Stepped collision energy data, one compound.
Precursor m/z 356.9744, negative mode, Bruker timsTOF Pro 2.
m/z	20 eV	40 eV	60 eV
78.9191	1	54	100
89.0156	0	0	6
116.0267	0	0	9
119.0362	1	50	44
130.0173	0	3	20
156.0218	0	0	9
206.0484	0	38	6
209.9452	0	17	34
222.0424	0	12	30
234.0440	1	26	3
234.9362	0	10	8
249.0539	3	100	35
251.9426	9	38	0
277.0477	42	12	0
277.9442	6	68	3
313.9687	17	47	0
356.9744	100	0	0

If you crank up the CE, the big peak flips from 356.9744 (C13H6BrN6O2-) to 78.9191 (Br-).
Question: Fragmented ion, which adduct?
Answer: [M-H]-
Question: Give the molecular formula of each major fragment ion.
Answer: 277.9442 C9H3BrN4O2-; 277.0477 C13H5N6O2-; 249.0539 C12H5N6O-; 119.0362 C5H3N4-; 78.9191 Br-
Question: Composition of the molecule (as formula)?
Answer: C13H7BrN6O2
Question: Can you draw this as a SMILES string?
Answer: O=c1[nH]c2cc(Br)cc(-c3nc(-c4cnccn4)no3)c2[nH]1
